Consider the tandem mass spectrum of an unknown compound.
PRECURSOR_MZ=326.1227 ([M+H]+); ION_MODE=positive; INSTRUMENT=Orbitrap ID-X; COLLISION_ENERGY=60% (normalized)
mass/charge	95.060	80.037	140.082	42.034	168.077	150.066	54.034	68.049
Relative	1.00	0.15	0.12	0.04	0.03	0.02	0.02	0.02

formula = C14H14F3N5O
smiles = CN(C)c1cnc(C(=O)N(CC(F)(F)F)c2ccccn2)cn1
